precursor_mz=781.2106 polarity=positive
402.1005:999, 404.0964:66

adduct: [2M+Na]+
formula: C18H19ClFN3O3
rdbe: 10
instrument: Bruker timsTOF Pro 2
collision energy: 60 eV
ccs: 267.7
